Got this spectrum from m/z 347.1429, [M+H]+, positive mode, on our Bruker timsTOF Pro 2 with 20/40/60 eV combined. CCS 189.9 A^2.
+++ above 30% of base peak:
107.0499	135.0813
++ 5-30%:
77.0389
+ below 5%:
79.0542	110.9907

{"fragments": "135.0813 C9H11O+; 107.0499 C7H7O+; 77.0389 C6H5+", "formula": "C18H22N2O3S", "rdbe": "9", "groups": "amide; benzene ring; thiophene", "smiles": "CCOc1ccc(CN(C)C(=O)CCNC(=O)c2ccsc2)cc1"}
